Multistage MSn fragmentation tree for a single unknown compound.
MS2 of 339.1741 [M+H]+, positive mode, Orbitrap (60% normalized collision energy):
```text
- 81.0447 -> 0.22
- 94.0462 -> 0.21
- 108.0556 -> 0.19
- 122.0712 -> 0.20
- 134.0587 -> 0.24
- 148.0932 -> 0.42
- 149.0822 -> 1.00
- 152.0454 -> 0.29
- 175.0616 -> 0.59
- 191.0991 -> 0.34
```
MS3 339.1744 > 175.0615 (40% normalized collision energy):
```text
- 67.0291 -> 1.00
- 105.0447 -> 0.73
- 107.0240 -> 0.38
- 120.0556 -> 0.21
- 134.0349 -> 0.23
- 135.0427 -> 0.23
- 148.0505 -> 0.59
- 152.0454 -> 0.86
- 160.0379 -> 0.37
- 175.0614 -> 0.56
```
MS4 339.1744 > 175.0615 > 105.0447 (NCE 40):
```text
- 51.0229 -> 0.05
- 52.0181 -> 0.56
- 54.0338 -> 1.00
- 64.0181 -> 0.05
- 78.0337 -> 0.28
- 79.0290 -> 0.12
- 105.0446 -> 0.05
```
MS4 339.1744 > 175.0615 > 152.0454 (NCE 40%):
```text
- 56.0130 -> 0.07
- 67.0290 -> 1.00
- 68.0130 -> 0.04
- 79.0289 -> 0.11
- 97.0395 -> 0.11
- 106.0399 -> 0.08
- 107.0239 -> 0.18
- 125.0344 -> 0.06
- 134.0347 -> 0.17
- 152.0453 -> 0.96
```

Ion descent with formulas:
C15H21F2N6O+ -(C7H14F2N2)-> C8H7N4O+ -(C2H2N2O)-> C6H5N2+
State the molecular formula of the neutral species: C15H20F2N6O
Q: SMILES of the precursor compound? Cc1cc2nccc(NC(=O)NC3CCN(CC(F)F)CC3)n2n1
